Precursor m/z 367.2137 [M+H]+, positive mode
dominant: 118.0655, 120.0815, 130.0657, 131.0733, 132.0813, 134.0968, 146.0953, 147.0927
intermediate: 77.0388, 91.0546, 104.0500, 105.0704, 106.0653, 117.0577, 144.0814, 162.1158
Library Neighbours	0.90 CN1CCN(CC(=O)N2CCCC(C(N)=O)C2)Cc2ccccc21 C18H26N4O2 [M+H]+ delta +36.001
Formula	C21H26N4O2
Fragments	147.0927 C9H11N2+; 146.0953 C10H12N+; 134.0968 C9H12N+; 132.0813 C9H10N+; 131.0733 C9H9N+; 130.0657 C9H8N+; 120.0815 C8H10N+; 118.0655 C8H8N+
Diagnostic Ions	91.0546 = benzyl/tropylium
Smiles	CNC(=O)c1cccc(NC(=O)C(C)N2CCN(C)c3ccccc3C2)c1
Instrument	Bruker timsTOF Pro 2
Collision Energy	60 eV
Ccs	190.3
